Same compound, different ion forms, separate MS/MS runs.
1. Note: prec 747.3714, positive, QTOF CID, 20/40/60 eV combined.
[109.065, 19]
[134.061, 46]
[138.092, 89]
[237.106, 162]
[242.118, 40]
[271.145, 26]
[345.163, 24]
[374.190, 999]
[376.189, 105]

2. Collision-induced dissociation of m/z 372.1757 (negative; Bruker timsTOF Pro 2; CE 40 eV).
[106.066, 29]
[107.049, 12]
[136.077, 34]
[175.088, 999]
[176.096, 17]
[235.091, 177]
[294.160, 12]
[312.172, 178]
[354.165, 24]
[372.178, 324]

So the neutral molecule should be 373.1821 from 747.3714 as [2M+H]+, 373.1830 from 372.1757 as [M-H]-.
Which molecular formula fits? C20H27N3O2S. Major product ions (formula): from the [M-H]- precursor, 312.172 C18H22N3O2-, 235.091 C12H15N2OS-, 175.088 C10H11N2O-, 136.077 C8H10NO-. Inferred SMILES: Cc1c(NC(=O)C2CC23CCNCC3)cccc1C(=O)N1CCSCC1.
